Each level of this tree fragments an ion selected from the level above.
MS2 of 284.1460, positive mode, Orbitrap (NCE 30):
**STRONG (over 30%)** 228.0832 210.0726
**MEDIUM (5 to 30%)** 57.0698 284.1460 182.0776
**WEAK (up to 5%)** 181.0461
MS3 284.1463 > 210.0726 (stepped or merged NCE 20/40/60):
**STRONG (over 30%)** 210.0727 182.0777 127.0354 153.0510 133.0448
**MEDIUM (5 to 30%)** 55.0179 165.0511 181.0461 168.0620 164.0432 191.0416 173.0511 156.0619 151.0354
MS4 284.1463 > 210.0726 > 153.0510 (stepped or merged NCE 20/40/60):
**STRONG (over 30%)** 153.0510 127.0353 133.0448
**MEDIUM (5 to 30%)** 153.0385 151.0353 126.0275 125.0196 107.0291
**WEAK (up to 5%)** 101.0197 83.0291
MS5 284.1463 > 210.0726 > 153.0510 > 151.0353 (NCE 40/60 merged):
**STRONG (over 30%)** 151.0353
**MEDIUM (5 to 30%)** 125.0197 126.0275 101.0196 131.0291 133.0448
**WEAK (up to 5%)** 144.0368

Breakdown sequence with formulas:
C15H20F2NO2+ -(C4H10O)-> C11H10F2NO+ -(C2H3NO)-> C9H7F2+ -(H2)-> C9H5F2+
Q: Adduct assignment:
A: [M+H]+
Q: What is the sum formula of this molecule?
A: C15H19F2NO2
Q: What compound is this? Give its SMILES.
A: Fc1ccc(C2CN(C(C)(C)C)CC2C(=O)O)c(F)c1
